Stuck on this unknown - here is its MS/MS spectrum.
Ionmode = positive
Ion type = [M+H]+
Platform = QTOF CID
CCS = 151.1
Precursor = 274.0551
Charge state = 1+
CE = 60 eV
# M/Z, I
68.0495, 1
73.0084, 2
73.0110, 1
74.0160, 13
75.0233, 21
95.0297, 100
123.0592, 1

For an [M+H]+ ion, the uncharged species has mass 274.0551 - 1.0073 = 273.0478 Da.
Accurate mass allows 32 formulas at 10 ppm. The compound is C11H12FNO4S (+2.6 ppm, 6 rings plus double bonds).
Fragment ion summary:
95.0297 C6H4F+, loss of C5H9NO4S
75.0233 C6H3+, loss of C5H10FNO4S
Interpreted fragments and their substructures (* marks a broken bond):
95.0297 *c1cccc(F)c1
75.0233 *c1cccc(*)c1
Result: 1-(3-fluorobenzenesulfonyl)pyrrolidine-3-carboxylic acid | C11H12FNO4S | O=C(O)C1CCN(S(=O)(=O)c2cccc(F)c2)C1
